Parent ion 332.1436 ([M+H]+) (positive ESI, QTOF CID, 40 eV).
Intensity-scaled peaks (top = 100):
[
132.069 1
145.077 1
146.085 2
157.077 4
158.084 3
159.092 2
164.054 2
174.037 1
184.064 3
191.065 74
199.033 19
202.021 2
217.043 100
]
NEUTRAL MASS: 331.1354
PRECURSOR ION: C17H22N3O2S+
FRAGMENTS: 217.043 C11H9N2OS+, 199.033 C11H7N2S+, 191.065 C10H11N2S+, 184.064 C11H8N2O+
FORMULA: C17H21N3O2S
RDBE: 9
GROUPS: urea, pyridine, thiophene
SMILES: c1(C)ccc(-c2ncccc2NC(=O)NC2CCCOCC2)s1
NAME: 3-[2-(5-methylthiophen-2-yl)pyridin-3-yl]-1-(oxepan-4-yl)urea
